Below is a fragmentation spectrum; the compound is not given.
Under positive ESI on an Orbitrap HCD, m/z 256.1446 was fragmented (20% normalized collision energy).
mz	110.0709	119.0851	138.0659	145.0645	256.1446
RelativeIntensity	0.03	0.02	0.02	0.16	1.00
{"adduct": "[M+H]+", "formula": "C15H17N3O", "groups": "amide, benzene ring, pyrazole", "smiles": "Cc1n[nH]c(C)c1NC(=O)c1ccc2c(c1)CCC2"}
